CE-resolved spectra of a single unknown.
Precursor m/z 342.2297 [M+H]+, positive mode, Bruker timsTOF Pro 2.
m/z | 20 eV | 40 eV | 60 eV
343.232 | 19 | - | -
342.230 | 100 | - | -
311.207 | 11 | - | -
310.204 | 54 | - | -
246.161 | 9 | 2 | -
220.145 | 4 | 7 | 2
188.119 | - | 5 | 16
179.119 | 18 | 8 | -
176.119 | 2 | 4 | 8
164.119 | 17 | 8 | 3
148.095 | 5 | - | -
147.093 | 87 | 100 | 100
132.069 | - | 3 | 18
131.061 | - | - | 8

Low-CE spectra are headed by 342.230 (C19H28N5O+); high-CE spectra are headed by 147.093 (C9H11N2+).
What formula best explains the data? C19H27N5O
Enter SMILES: COC1CC(c2nc(C)c(C)[nH]2)N(c2nc(C)nc3c2CCCC3)C1
